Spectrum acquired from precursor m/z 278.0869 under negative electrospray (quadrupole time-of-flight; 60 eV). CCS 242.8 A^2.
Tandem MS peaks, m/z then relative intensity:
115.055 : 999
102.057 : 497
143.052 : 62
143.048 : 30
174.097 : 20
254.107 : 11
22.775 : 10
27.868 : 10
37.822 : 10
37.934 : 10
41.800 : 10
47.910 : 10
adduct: [M-H]-
neutral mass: 279.0929
precursor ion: C14H16NO3S-
formula: C14H17NO3S
rdbe: 7
name: 4-[(3,4-dihydro-1H-2-benzothiopyran-1-yl)formamido]butanoic acid
smiles: c1cccc2c1C(C(=O)NCCCC(=O)O)SCC2
